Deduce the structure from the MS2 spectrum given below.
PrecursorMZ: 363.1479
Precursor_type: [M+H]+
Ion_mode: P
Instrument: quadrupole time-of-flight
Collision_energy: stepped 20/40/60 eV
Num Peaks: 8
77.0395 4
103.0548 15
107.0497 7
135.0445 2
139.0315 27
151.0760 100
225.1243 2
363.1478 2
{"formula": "C19H23ClN2O3", "groups": "amide, methoxy, secondary amine, benzene ring, aryl chloride", "smiles": "COc1ccc(CNC(=O)CNC(C)c2ccccc2Cl)cc1OC"}
